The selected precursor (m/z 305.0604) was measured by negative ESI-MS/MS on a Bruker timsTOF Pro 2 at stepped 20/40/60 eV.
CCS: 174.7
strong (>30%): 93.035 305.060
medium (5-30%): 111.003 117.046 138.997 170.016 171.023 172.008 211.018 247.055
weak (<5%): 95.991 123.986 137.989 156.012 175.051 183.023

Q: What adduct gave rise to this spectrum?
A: [M-H]-
Q: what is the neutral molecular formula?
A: C14H14N2O4S
Q: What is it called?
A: methyl 4-methyl-2-(2-phenoxyacetamido)-1,3-thiazole-5-carboxylate
Q: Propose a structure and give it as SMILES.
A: COC(=O)c1sc(NC(=O)COc2ccccc2)nc1C
